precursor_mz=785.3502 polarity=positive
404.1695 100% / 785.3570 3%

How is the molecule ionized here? [2M+Na]+
Theoretical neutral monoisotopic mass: 381.1801
Anyone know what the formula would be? C20H23N5O3
Major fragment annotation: 404.1695 C20H23N5NaO3+
MS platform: Bruker timsTOF Pro 2
Which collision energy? 20 eV
CCS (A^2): 259.6
